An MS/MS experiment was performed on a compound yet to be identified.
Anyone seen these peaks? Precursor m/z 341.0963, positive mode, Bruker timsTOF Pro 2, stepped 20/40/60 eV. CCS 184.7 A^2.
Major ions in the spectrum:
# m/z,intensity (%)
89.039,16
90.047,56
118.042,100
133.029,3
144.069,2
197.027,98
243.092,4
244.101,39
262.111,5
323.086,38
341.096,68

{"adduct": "[M+H]+", "formula": "C18H16N2O3S", "smiles": "CS(=O)(=O)Cc1ccc(C(=O)Nc2cccc3cccnc23)cc1"}
